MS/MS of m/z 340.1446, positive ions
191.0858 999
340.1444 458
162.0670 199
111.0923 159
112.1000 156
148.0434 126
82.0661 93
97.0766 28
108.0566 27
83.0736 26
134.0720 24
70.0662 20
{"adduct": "[M+H]+", "neutral_mass": "339.1365", "candidate_formulas": "C14H19ClFN7 (-0.4 ppm), C11H22FN5O4S (-1.0 ppm), C14H21N5O3S (+2.4 ppm), C13H20F3N3O4 (-9.6 ppm); 51 CHNOPSFCl formulas within 10 ppm", "formula": "C14H21N5O3S", "name": "1-methanesulfonyl-4-{[3-(1-methyl-1H-pyrazol-4-yl)-1,2-oxazol-5-yl]methyl}-1,4-diazepane", "smiles": "Cn1cc(-c2cc(CN3CCCN(S(C)(=O)=O)CC3)on2)cn1", "instrument": "Bruker timsTOF Pro 2", "collision_energy": "stepped 20/40/60 eV", "ccs": "181.4"}
